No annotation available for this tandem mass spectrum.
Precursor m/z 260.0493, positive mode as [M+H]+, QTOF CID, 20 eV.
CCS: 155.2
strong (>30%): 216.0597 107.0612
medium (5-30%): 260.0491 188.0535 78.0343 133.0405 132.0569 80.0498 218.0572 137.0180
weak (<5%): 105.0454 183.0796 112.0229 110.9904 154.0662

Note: [M+H]+ assumed; M = 260.0493 - 1.0073 = 259.0420 Da.
Candidates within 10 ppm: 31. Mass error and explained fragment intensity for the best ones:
C12H9N3O2S +1.8 ppm, 97%
C9H10FN3O3S -2.6 ppm, 97%
C9H7F2N3O4 +6.0 ppm, 93%
Parsimony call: C12H9N3O2S (+1.8 ppm, RDBE 10) beats C9H10FN3O3S, which covers the fragments equally but needs more heteroatom kinds.
Formulas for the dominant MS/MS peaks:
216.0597 C11H10N3S+, loss of CO2
137.0180 C6H5N2S+, loss of C6H5NO2
132.0569 C7H6N3+, loss of C5H4O2S
80.0498 C5H6N+, loss of C7H4N2O2S
78.0343 C5H4N+, loss of C7H6N2O2S
Final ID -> O=c1oc(-c2cccs2)nn1Cc1ccccn1 | C12H9N3O2S
